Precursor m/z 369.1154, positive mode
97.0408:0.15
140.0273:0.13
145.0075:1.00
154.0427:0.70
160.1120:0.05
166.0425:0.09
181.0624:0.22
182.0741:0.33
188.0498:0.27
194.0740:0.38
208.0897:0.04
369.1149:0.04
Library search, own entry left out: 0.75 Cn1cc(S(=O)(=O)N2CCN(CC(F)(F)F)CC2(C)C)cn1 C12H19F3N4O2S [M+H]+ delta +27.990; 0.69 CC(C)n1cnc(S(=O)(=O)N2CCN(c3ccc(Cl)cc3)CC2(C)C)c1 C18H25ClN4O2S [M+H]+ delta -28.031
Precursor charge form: [M+H]+
Write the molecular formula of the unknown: C16H21ClN4O2S
Determine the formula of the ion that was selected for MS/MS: C16H22ClN4O2S+
Anyone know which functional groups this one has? aniline nitrogen; sulfonamide; benzene ring; piperazine; pyrazole; aryl chloride
Propose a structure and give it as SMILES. Cn1nccc1S(=O)(=O)N1CCN(c2ccc(Cl)cc2)CC1(C)C
Instrument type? Bruker timsTOF Pro 2
Collision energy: 40 eV
CCS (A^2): 180.4
